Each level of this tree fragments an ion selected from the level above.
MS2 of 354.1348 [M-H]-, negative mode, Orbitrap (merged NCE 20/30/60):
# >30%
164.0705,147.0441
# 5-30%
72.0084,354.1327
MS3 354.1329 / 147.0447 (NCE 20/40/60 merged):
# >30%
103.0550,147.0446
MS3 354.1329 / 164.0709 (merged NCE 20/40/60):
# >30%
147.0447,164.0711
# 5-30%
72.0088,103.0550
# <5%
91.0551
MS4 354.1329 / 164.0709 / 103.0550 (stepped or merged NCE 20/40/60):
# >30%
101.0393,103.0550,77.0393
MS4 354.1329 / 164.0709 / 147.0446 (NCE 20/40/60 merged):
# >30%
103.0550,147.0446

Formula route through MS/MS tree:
C20H20NO5-, minus C11H13NO3 gives C9H7O2-
C20H20NO5-, minus C11H10O3 gives C9H10NO2-, minus CH3NO2 gives C8H7-
C20H20NO5-, minus C11H10O3 gives C9H10NO2-, minus H3N gives C9H7O2-
Predicted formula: C20H21NO5
Assigned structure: O=C(Cc1ccc2c(c1)OCCCO2)NC(Cc1ccccc1)C(=O)O
